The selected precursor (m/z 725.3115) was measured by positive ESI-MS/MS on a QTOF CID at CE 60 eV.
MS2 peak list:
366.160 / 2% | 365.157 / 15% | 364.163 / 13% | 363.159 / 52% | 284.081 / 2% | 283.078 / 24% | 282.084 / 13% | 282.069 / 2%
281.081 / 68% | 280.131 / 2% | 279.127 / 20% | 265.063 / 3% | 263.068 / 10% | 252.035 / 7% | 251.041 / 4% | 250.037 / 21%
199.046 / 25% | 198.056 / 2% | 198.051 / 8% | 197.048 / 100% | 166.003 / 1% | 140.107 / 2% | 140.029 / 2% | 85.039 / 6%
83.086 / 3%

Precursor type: [2M+H]+. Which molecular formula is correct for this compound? C18H23ClN4O2. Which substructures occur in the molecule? amide, aniline nitrogen, benzene ring, aryl chloride. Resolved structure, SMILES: Cc1noc(CNc2ccc(C(=O)N(C)C3CCCCC3)c(Cl)c2)n1.
